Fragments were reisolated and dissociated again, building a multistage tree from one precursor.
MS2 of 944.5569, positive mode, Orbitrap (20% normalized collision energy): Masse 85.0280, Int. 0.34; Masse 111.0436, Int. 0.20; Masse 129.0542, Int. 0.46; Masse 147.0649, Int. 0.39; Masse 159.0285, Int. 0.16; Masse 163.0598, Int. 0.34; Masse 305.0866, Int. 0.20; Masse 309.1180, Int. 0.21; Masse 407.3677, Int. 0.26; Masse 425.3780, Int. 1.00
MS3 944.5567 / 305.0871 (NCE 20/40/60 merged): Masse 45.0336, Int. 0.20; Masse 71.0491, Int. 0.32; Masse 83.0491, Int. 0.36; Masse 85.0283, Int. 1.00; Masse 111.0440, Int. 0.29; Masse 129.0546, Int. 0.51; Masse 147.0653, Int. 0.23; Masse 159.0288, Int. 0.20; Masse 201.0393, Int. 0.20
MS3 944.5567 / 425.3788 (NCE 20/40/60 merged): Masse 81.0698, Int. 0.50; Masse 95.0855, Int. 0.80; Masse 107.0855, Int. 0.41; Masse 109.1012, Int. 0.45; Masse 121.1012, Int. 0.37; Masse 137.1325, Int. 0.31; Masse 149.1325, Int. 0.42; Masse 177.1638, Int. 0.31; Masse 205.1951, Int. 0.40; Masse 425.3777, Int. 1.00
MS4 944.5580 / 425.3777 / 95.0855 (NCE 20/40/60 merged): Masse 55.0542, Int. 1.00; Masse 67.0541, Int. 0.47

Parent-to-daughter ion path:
C48H82NO17+, minus C36H65NO8 gives C12H17O9+
C48H82NO17+, minus C18H33NO16 gives C30H49O+
- What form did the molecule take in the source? [M+NH4]+
- Empirical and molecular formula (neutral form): C48H78O17
- Biosynthetic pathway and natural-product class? Terpenoids / Triterpenoids / Oleanane triterpenoids
- Report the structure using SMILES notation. CC1OC(OC2C(OC3C(OC4CCC5(C)C(CCC6(C)C5CC=C5C7CC(C)(C)CC(O)C7(C)CCC56C)C4(C)C)OC(C(=O)O)C(O)C3O)OC(CO)C(O)C2O)C(O)C(O)C1O
- Has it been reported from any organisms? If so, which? Pueraria montana, Abrus precatorius
